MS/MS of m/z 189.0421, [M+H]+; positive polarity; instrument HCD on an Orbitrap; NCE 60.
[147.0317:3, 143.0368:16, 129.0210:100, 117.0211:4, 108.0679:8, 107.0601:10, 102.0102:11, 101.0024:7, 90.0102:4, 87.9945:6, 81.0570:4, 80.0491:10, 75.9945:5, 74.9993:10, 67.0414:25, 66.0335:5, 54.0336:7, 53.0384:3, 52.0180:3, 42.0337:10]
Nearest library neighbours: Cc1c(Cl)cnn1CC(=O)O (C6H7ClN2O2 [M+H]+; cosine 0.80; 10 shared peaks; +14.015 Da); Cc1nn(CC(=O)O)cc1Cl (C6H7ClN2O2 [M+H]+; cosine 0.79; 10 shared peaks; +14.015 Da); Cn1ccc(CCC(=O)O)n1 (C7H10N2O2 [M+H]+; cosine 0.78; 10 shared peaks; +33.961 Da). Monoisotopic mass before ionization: 188.0353. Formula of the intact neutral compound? C7H9ClN2O2. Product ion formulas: 147.0317 C5H8ClN2O+, 143.0368 C6H8ClN2+, 129.0210 C5H6ClN2+, 117.0211 C4H6ClN2+, 108.0679 C6H8N2+, 107.0601 C6H7N2+, 80.0491 C5H6N+, 66.0335 C4H4N+.
